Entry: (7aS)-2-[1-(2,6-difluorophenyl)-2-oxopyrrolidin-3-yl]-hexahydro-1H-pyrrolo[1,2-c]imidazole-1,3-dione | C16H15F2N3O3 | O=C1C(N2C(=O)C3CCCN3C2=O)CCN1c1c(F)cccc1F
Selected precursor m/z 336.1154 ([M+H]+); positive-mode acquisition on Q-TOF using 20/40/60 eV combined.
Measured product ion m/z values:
strong (>30%): 142.047 336.116
medium (5-30%): 70.066 95.030 140.031 196.057 239.063
weak (<5%): 75.023 102.034 122.040 168.063 211.068 223.068
CCS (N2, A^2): 169.1
